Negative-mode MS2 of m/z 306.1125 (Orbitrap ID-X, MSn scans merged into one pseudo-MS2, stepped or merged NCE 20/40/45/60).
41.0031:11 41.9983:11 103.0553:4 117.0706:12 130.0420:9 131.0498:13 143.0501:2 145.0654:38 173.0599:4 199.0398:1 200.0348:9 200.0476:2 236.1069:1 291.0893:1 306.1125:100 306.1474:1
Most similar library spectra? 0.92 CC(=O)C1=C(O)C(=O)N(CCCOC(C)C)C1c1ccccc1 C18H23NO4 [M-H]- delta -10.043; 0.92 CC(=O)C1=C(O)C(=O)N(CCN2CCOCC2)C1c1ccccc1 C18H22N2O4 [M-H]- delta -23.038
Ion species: [M-H]-
What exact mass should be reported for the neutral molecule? 307.1208
What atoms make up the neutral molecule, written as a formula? C19H17NO3
Precursor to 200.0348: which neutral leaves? C8H10
Translate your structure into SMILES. CC(=O)C1=C(O)C(=O)N(Cc2ccccc2)C1c1ccccc1
